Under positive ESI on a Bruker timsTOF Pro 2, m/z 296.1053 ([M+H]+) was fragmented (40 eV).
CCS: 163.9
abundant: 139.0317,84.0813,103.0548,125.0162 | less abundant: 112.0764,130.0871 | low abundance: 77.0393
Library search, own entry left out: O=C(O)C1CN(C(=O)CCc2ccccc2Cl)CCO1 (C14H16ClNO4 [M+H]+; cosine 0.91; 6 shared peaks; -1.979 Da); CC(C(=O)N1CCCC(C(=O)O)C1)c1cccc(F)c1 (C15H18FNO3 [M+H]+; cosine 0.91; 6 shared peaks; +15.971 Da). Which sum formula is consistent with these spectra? C15H18ClNO3. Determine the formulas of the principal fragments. 139.0317 C8H8Cl+; 125.0162 C7H6Cl+; 112.0764 C6H10NO+; 103.0548 C8H7+; 84.0813 C5H10N+. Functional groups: carboxylic acid; amide; benzene ring; pyrrolidine; aryl chloride. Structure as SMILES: CC1(C(=O)O)CCN(C(=O)CCc2ccccc2Cl)C1.
